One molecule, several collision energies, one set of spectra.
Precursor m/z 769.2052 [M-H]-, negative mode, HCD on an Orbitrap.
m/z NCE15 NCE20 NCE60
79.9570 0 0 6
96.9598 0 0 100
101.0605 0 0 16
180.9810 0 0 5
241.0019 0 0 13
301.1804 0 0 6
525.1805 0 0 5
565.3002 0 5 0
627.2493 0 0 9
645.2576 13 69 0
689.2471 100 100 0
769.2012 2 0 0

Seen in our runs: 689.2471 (C31H45O15S-) tops the low-energy scan, 96.9598 (HO4S-) tops the high-energy scan.
Q: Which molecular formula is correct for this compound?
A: C31H46O18S2
Q: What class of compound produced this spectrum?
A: Terpene glycosides
Q: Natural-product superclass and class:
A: Terpenoids; Diterpenoids
Q: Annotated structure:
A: C=C1C2CCC3C4(C)CC(OC5OC(CO)C(OS(=O)(=O)O)C(OS(=O)(=O)O)C5OC(=O)CC(C)C)CC(C(=O)O)(C(=O)O)C4CCC3(C2)C1O
Q: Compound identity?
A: Carboxyatractyloside
